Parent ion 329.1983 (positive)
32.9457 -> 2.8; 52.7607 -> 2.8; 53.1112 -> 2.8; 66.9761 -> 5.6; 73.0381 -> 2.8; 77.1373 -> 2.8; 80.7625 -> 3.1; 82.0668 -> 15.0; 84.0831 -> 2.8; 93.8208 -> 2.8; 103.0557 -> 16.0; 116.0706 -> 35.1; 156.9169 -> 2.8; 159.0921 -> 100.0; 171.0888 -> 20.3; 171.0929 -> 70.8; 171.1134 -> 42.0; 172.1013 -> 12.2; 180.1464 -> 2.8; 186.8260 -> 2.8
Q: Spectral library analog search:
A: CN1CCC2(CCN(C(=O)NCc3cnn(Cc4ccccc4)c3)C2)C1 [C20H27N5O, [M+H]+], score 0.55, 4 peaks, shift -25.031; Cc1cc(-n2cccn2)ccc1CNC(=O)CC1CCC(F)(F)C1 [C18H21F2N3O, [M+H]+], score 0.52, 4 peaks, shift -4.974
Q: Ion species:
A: [M+H]+
Q: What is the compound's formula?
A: C18H24N4O2
Q: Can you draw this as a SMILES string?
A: c1cccc(-n2c(CN3CCN(C(=O)COC)CC3)cnc2C)c1
Q: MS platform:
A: Bruker timsTOF Pro 2
Q: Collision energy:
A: 40 eV
Q: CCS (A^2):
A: 183.2
